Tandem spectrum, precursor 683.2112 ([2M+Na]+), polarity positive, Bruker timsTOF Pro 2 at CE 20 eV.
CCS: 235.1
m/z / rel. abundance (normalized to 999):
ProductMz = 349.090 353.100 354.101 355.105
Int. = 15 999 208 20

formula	C14H14F4N4O
